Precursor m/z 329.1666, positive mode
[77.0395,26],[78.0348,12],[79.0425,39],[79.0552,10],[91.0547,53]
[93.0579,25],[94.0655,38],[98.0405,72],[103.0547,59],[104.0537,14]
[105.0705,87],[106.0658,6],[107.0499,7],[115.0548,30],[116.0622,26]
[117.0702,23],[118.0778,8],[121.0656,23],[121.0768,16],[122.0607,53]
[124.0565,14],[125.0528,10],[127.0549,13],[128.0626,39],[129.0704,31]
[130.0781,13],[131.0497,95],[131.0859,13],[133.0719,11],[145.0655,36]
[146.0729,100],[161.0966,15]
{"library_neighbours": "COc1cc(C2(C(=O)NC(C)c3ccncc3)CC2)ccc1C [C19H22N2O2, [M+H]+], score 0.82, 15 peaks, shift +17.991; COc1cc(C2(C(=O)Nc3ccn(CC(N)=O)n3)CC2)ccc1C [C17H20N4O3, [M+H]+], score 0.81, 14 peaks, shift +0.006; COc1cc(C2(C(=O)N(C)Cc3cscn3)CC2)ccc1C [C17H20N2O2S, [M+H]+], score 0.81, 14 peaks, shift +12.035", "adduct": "[M+H]+", "formula": "C19H21FN2O2", "smiles": "O=C(NC(C)c1ccncc1F)C1(c2ccc(C)c(OC)c2)CC1", "name": "N-[1-(3-fluoropyridin-4-yl)ethyl]-1-(3-methoxy-4-methylphenyl)cyclopropane-1-carboxamide", "instrument": "Bruker timsTOF Pro 2", "collision_energy": "60 eV", "ccs": "187.1"}
